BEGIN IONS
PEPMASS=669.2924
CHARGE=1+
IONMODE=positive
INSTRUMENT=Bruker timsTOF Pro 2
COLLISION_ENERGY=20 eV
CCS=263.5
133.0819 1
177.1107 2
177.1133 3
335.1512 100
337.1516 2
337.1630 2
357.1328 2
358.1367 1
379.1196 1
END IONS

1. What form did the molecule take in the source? [2M+H]+
2. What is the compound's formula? C19H18N4O2
3. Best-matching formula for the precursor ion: C38H37N8O4+
4. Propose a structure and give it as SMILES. CC(=O)N(C)c1ccc(C(=O)Nc2ccc(-c3cc[nH]n3)cc2)cc1
